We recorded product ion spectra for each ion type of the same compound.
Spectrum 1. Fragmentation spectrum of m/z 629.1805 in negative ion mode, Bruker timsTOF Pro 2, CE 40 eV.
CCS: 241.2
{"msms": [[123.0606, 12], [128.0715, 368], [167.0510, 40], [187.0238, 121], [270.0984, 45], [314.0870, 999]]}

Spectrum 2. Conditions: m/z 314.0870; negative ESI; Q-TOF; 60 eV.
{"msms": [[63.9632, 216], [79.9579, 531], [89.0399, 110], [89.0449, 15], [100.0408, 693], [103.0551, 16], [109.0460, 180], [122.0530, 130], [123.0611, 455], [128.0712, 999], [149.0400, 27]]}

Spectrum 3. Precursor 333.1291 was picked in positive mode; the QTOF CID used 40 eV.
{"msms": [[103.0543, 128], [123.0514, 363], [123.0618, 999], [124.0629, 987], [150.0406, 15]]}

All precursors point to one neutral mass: 315.0939 from 629.1805 as [2M-H]-, 315.0943 from 314.0870 as [M-H]-, 315.0953 from 333.1291 as [M+NH4]+.
{"formula": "C14H18FNO4S", "fragments": "from the [2M-H]- precursor, 314.0870 C14H17FNO4S-; 187.0238 C8H8FO2S-; 128.0715 C6H10NO2-", "smiles": "c1c(CS(=O)(=O)N(CC(=O)O)C2CCC2)ccc(C)c1F", "name": "2-[N-cyclobutyl(3-fluoro-4-methylphenyl)methanesulfonamido]acetic acid"}
